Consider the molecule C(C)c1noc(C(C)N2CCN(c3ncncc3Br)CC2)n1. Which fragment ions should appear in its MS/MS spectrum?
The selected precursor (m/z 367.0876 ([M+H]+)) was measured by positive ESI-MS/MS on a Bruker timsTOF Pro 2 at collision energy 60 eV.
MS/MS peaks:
strong (>30%): 156.9401 172.9712 199.9818 225.9975
medium (5-30%): 92.0371 119.0483 119.0597 120.0563 129.9288 132.0557 145.9600 146.0714 146.9552 158.9553 183.9510 185.9663 197.9665 210.9747
weak (<5%): 70.0661 122.0720
CCS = 180.7
